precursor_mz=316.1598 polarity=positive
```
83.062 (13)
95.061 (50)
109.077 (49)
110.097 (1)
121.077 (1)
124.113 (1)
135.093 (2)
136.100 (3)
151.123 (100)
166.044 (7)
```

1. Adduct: [M+H]+
2. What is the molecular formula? C16H21N5S
3. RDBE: 9
4. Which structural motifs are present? thiophene, pyrazole, pyrimidine
5. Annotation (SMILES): c1c(C(Nc2ncnc3scc(C)c23)C(C)(C)C)cnn1C
6. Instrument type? Bruker timsTOF Pro 2
7. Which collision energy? 40 eV
8. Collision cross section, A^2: 178.7
